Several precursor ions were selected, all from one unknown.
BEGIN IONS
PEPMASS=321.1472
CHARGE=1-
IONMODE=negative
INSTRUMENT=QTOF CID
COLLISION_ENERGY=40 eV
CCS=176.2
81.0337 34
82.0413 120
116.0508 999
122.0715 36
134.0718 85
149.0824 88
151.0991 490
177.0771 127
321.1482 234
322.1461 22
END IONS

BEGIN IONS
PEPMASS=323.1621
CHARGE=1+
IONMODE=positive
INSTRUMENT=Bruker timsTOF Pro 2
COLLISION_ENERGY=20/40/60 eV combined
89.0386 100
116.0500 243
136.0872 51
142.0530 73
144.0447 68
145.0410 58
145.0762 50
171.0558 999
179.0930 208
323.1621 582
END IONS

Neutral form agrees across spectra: 322.1545 from 321.1472 as [M-H]-, 322.1548 from 323.1621 as [M+H]+.
FORMULA	C17H18N6O
FRAGMENTS	from the [M+H]+ precursor, 179.0930 C8H11N4O+; 171.0558 C10H7N2O+; 145.0410 C8H5N2O+; 142.0530 C9H6N2+; 136.0872 C7H10N3+
NAME	1-(1-phenyl-1H-pyrazole-5-carbonyl)-3-(4H-1,2,4-triazol-3-yl)piperidine
SMILES	O=C(c1ccnn1-c1ccccc1)N1CCCC(c2nnc[nH]2)C1
